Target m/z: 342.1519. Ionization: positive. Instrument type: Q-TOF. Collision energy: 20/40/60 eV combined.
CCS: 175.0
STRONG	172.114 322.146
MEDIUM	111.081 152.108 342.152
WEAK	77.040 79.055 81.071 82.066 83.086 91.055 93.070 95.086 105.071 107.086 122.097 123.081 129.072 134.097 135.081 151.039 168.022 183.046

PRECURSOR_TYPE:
[M+H]+
Calc. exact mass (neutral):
341.1439
For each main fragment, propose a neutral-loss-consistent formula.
322.146 C17H21FNO4+; 183.046 C9H8FO3+; 152.108 C9H14NO+; 151.039 C8H7O3+; 111.081 C7H11O+; 81.071 C6H9+
Elemental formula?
C17H21F2NO4
Rings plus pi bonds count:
7
Notes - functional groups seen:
amide, methoxy, benzene ring, pyrrolidine
Inferred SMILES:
COc1cccc(C(=O)N2CCC3(CCCOC3)C2)c1OC(F)F
